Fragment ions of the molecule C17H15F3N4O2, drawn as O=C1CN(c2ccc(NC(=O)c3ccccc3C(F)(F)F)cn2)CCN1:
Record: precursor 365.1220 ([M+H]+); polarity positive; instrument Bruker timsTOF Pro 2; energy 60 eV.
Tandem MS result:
|Mass|height|assignment|
|:-:|:-:|:-:|
|78.034|7|C5H4N+|
|92.050|13|C6H6N+|
|93.045|20|C5H5N2+|
|105.045|14|C6H5N2+|
|108.069|9|C6H8N2+|
|117.045|20|C7H5N2+|
|119.061|100|C7H7N2+|
|135.080|12||
|145.026|19|C7H4F3+|
|173.021|32|C8H4F3O+|
|197.051|18||
|213.082|6||
|214.077|8||
|226.078|9||
|238.079|5||
|240.093|26||
|245.052|5|C13H7F2N2O+|
|274.079|5|C14H10F2N3O+|
|288.095|5|C15H12F2N3O+|
|308.102|5|C15H13F3N3O+|
Collision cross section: 186.2
